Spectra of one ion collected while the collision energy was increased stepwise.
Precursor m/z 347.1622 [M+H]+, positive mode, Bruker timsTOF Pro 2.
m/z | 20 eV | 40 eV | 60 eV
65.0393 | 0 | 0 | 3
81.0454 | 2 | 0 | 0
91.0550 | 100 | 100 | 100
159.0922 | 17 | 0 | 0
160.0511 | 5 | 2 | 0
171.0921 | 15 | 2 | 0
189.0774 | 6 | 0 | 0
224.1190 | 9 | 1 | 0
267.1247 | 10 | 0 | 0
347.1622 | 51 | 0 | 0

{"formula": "C19H18N6O", "smiles": "Cn1ncc2cc(C(=O)NCc3cnn(Cc4ccccc4)c3)cnc21", "name": "N-[(1-benzyl-1H-pyrazol-4-yl)methyl]-1-methyl-1H-pyrazolo[3,4-b]pyridine-5-carboxamide"}
